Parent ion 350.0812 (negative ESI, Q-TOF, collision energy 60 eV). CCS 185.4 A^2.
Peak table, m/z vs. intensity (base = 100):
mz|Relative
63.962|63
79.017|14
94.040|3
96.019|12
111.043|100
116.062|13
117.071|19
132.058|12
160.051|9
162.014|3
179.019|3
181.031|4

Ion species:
[M-H]-
What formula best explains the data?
C15H17N3O5S
Give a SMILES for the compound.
COc1nn(C)cc1NS(=O)(=O)c1cc(C(=O)O)cc2c1CCC2
Exam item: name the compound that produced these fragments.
7-[(3-methoxy-1-methyl-1H-pyrazol-4-yl)sulfamoyl]-2,3-dihydro-1H-indene-5-carboxylic acid
